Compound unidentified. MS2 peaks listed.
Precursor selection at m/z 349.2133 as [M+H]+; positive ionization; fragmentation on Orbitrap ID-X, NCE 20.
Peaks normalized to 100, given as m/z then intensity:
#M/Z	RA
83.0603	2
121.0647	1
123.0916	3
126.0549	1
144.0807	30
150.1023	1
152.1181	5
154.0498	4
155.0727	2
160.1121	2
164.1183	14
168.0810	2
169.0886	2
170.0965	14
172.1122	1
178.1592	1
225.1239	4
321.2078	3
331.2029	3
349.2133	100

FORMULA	C20H24N6
SMILES	Cn1ccnc1C1CCN(Cc2nnn(-c3ccccc3)c2C2CC2)C1
